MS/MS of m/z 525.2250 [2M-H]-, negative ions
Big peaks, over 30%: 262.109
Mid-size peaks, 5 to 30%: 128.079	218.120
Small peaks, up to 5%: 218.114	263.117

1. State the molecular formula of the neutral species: C14H17NO4
2. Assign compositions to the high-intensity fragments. 262.109 C14H16NO4-; 218.120 C13H16NO2-
3. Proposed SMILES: COC(C(=O)NCc1cccc(C(=O)O)c1)C1CC1
4. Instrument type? Bruker timsTOF Pro 2
5. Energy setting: stepped 20/40/60 eV
6. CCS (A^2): 228.0
